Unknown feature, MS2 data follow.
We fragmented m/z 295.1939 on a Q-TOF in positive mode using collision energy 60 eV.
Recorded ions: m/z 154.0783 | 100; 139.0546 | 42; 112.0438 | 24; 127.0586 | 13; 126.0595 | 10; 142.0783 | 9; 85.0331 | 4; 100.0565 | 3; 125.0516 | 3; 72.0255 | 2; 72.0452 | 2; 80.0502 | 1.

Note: [M+H]+ assumed; M = 295.1939 - 1.0073 = 294.1866 Da.
14 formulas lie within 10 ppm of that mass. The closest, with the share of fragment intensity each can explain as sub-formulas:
C15H23FN4O +3.5 ppm, 92%
C18H22N4 +7.4 ppm, 52%
C8H20F2N10 +8.8 ppm, 44%
m/z 112.0438 unexplained by C18H22N4; explained by C15H23FN4O as C5H5FN2+.
Note: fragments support C15H23FN4O best. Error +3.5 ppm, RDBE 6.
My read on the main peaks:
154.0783 C7H9FN3+, loss of C8H15NO
142.0783 C6H9FN3+, loss of C9H15NO
126.0595 C6H7FN2+, loss of C9H17N2O
125.0516 C6H6FN2+, loss of C9H18N2O
112.0438 C5H5FN2+, loss of C10H19N2O
Fragment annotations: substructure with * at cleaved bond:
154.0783 *CNc1ncnc(CC)c1F
142.0783 *Nc1ncnc(CC)c1F
126.0595 *c1ncnc(CC)c1F
125.0516 *c1ncnc(CC)c1F
ID: CCc1ncnc(NCCC(=O)NC2CCCCC2)c1F  FORMULA: C15H23FN4O
